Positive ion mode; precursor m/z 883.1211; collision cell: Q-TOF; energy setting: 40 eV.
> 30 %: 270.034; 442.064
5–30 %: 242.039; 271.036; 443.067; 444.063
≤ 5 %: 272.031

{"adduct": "[2M+H]+", "neutral_mass": "441.0565", "formula": "C19H15N5O4S2", "fragments": "442.064 C19H16N5O4S2+, 242.039 C12H8N3OS+", "name": "2-{7-oxo-3-phenyl-6H,7H-[1,2]thiazolo[4,5-d]pyrimidin-6-yl}-N-(3-sulfamoylphenyl)acetamide", "smiles": "NS(=O)(=O)c1cccc(NC(=O)Cn2cnc3c(-c4ccccc4)nsc3c2=O)c1"}
